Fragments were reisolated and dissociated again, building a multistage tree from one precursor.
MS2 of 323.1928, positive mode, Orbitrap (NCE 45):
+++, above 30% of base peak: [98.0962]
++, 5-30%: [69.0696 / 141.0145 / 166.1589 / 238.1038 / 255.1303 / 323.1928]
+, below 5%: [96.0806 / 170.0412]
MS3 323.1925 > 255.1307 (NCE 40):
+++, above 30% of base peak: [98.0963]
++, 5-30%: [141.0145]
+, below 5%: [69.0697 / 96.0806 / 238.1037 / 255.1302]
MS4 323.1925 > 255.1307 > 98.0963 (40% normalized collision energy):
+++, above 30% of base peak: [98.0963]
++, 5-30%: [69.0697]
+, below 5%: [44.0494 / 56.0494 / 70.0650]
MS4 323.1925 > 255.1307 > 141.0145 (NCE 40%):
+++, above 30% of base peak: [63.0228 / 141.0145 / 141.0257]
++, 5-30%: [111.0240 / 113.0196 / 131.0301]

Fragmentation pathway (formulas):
C18H25F2N2O+ -(C5H8)-> C13H17F2N2O+ -(C7H5F2NO)-> C6H12N+
C18H25F2N2O+ -(C5H8)-> C13H17F2N2O+ -(C6H14N2)-> C7H3F2O+
Q: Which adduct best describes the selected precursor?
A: [M+H]+
Q: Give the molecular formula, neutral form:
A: C18H24F2N2O
Q: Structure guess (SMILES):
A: O=C(NCC1CCN(C2CCCC2)CC1)c1c(F)cccc1F
